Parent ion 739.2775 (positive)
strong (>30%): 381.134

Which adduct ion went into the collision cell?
[2M+Na]+
Anyone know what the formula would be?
C18H19FN4O3
Looking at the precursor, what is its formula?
C36H38F2N8NaO6+
Product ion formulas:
381.134 C18H19FN4NaO3+
How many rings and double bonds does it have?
11
Instrument:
Bruker timsTOF Pro 2
Collision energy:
20 eV
Collision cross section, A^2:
261.2
